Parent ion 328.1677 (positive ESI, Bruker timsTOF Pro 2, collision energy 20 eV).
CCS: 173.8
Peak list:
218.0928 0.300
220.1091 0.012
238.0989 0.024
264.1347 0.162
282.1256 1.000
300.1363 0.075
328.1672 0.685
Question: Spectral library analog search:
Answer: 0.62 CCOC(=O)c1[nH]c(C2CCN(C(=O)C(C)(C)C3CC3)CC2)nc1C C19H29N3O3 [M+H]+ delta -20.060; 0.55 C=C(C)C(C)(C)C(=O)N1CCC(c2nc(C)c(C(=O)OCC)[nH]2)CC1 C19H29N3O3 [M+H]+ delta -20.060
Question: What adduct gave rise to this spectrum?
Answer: [M+H]+
Question: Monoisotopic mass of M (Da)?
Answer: 327.1594
Question: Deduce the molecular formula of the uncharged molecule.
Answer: C15H22FN3O4
Question: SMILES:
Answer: CCOC(=O)c1[nH]c(C2CCN(C(=O)OCCF)CC2)nc1C
